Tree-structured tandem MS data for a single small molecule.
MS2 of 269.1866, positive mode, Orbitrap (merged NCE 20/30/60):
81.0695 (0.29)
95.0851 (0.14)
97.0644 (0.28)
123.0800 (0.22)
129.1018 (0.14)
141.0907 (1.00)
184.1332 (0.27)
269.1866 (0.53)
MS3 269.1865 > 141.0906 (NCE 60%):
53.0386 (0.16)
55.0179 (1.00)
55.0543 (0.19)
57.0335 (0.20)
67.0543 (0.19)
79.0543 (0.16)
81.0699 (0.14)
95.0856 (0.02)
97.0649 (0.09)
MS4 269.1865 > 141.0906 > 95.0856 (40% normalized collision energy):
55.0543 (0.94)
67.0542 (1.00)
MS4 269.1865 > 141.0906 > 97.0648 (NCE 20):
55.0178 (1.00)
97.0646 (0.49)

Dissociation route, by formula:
C14H25N2O3+ -(C6H12N2O)-> C8H13O2+ -(CH2O2)-> C7H11+
C14H25N2O3+ -(C6H12N2O)-> C8H13O2+ -(C2H4O)-> C6H9O+
Identify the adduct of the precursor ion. [M+H]+. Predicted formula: C14H24N2O3. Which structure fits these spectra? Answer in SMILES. CCC1C(=O)NCCN1C(=O)CCC1CCCCO1.
